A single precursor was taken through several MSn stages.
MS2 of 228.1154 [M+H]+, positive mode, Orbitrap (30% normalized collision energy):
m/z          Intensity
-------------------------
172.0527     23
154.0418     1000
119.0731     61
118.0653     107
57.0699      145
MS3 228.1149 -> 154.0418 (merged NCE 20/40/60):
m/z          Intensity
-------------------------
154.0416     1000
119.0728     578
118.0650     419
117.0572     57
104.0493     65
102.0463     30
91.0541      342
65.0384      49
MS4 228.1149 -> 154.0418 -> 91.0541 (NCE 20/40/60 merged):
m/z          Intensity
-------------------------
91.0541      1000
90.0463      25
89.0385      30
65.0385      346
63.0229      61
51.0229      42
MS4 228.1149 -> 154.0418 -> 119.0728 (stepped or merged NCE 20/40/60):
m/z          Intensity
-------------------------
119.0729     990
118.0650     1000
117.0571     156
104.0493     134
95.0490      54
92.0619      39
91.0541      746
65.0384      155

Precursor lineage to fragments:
C12H19ClNO+ -(C4H10O)-> C8H9ClN+ -(CH2ClN)-> C7H7+
C12H19ClNO+ -(C4H10O)-> C8H9ClN+ -(Cl)-> C8H9N+
- Anyone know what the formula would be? C12H18ClNO
- What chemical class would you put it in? Halobenzenes
- Predicted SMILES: CC(C)(C)NCC(O)c1ccccc1Cl
